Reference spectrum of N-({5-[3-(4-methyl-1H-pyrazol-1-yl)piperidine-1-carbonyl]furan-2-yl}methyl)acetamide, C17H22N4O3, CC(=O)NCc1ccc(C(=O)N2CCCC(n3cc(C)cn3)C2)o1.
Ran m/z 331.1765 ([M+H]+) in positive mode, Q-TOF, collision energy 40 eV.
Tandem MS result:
78.0336 32 / 81.0332 258 / 82.0648 43 / 83.0606 42 / 95.0128 88 / 95.0609 33
96.0446 244 / 97.0283 62 / 109.0286 180 / 110.0601 30 / 124.0395 75 / 138.0547 40
162.0917 151 / 166.0503 1000 / 178.0868 130 / 189.0664 31 / 190.0867 209 / 249.1236 66
Collision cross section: 175.9
